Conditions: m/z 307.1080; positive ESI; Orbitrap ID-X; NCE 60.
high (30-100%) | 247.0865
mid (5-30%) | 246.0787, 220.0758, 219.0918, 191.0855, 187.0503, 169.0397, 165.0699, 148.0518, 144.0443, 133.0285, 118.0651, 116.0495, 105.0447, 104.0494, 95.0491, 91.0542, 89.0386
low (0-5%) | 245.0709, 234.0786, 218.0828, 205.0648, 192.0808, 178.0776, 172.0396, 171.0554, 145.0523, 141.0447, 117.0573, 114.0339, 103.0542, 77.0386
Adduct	[M+H]+
Formula	C18H14N2O3
Fragments	247.0865 C16H11N2O+; 246.0787 C16H10N2O+; 219.0918 C15H11N2+; 187.0503 C10H7N2O2+; 171.0554 C10H7N2O+; 169.0397 C10H5N2O+; 141.0447 C9H5N2+; 77.0386 C6H5+
Smiles	COC(=O)Cn1nc(-c2ccccc2)c2oc3ccccc3c21
